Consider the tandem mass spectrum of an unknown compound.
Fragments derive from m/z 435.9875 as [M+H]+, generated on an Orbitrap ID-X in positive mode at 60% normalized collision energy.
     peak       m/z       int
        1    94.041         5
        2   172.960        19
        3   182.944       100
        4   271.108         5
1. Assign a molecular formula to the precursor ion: C18H16BrClN3OS+
2. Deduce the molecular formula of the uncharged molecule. C18H15BrClN3OS
3. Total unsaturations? 12
4. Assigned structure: O=C(c1cccc(Br)c1)N1CCN(c2nc3ccc(Cl)cc3s2)CC1
